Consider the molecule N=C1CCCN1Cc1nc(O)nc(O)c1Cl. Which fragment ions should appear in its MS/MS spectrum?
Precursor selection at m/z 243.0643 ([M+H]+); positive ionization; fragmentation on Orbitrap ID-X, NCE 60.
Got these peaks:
# moderate (5-30%)
52.0179 [C3H2N+], 87.9944, 95.0236 [C4H3N2O+], 97.0757 [C5H9N2+], 129.9687 [C4HClNO2+], 131.0003 [C4H4ClN2O+], 146.9953 [C4H4ClN2O2+], 162.0658 [C8H8N3O+]
# intense (>30%)
68.0491 [C4H6N+], 119.0600, 155.0366, 183.0317 [C8H8ClN2O+]
